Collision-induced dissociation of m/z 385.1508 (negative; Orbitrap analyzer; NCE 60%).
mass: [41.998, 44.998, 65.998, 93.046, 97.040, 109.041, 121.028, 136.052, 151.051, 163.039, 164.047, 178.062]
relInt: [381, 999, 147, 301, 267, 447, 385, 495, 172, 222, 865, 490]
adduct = [M+HCOO]-
neutral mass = 340.1535
candidate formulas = C18H20N4O3 (-2.8 ppm), C11H25N4O6P (+4.2 ppm), C16H19F3N4O (+4.4 ppm), C15H29FO3S2 (-4.8 ppm), C11H20N10OS (-4.8 ppm); 26 CHNOPSFCl formulas within 5 ppm
formula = C18H20N4O3
fragments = 178.062 C8H8N3O2-; 164.047 C7H6N3O2-; 136.052 C6H6N3O-; 121.028 C5H3N3O-; 41.998 CNO-
smiles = Cc1ccc(CCNC(=O)Cn2c(C)nc3onc(C)c3c2=O)cc1
name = 2-{3,6-DIMETHYL-4-OXO-4H,5H-[1,2]OXAZOLO[5,4-D]PYRIMIDIN-5-YL}-N-[2-(4-METHYLPHENYL)ETHYL]ACETAMIDE
